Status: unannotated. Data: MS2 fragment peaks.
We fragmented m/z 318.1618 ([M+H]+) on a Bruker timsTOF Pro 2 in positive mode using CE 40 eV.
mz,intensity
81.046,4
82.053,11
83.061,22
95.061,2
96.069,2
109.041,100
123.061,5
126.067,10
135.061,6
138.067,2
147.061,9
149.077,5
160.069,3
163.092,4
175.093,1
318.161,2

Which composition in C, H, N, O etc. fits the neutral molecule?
C17H20FN3O2
Enter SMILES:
Cn1nccc1C(=O)NCC1(c2ccc(F)cc2)CCOCC1
